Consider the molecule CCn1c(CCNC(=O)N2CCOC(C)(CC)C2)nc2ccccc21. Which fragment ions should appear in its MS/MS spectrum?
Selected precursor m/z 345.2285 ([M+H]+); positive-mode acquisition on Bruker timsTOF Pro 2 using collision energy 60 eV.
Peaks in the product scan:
**big peaks (30-100%)** 132.0689 [C8H8N2+], 145.0767 [C9H9N2+]
**mid-size peaks (5-30%)** 131.0611 [C8H7N2+], 158.0846 [C10H10N2+], 160.1000 [C10H12N2+], 173.1082 [C11H13N2+], 188.0825 [C10H10N3O+], 216.1139 [C12H14N3O+]
